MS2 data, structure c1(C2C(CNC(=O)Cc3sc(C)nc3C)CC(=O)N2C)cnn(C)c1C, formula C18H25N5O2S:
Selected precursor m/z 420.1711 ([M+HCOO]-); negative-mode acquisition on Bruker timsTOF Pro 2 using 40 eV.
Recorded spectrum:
Major (>30%): 126.0384 [C6H8NS-]	111.0148 [C5H5NS-] | Moderate (5-30%): 85.0118 | Minor (<5%): 110.0068 [C5H4NS-]
CCS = 197.5
